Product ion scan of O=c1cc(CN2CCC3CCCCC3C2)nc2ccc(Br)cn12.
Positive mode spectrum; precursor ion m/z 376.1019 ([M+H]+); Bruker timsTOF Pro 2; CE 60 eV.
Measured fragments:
mass	I(rel) (%)
236.966	72
208.972	100
152.144	100
131.061	32
109.102	38
Collision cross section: 184.1
